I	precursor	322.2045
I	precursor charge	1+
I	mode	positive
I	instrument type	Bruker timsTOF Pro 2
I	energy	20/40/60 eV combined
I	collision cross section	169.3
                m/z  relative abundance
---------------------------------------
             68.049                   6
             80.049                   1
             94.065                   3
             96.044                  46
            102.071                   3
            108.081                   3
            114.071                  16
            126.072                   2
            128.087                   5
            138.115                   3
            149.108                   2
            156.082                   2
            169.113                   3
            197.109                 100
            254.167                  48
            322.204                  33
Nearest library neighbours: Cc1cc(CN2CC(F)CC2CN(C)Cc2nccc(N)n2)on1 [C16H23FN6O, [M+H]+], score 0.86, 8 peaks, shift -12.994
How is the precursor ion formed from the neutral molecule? [M+H]+
What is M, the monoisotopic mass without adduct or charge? 321.1965
Formula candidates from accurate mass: C16H24FN5O (+2.3 ppm), C17H33Cl2N (-5.5 ppm), C19H23N5 (+5.8 ppm), C11H27N7O2S (+7.9 ppm); 14 CHNOPSFCl formulas within 10 ppm
State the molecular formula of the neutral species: C16H24FN5O
What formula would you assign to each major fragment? 254.167 C13H21FN3O+; 197.109 C10H14FN2O+; 96.044 C5H6NO+
Q: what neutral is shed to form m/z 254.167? C3H4N2
Assigned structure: FC1CC(CN(C)CCn2ccnc2)N(Cc2cc(C)no2)C1
